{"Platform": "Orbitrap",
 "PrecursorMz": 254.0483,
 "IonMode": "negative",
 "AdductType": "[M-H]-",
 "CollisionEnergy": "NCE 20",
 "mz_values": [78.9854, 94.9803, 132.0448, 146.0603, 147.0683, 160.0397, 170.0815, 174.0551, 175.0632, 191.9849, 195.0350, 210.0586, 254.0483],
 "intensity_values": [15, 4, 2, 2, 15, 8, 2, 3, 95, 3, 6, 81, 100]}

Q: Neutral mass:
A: 255.0565
Q: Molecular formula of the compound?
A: C11H13NO4S
Q: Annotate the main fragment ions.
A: 210.0586 C10H12NO2S-, 195.0350 C9H9NO2S-, 175.0632 C10H9NO2-, 160.0397 C9H6NO2-, 147.0683 C9H9NO-, 78.9854 CH3O2S-
Q: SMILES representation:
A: CC1Cc2cc(C(=O)O)ccc2N1S(C)(=O)=O
